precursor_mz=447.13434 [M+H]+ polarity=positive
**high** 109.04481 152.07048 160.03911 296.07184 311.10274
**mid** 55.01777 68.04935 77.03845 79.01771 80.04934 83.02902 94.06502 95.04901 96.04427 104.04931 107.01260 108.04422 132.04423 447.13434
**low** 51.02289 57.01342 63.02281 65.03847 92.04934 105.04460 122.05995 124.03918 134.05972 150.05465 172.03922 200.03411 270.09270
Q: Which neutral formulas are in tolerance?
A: C20H20ClFN6O3 (+0.3 ppm), C25H19FN2O5 (-1.7 ppm), C11H26Cl2F2N6O6 (+2.6 ppm), C18H24F2N4O3S2 (+2.9 ppm); 146 CHNOPSFCl formulas within 5 ppm
Q: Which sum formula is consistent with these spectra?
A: C25H19FN2O5
Q: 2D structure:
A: O=C(Cc1ccc(F)cc1)Nc1c(C(=O)Nc2ccc3c(c2)OCCO3)oc2ccccc12
Q: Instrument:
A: Orbitrap ID-X, MSn scans merged into one pseudo-MS2
Q: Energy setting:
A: merged NCE 15/20/40/60
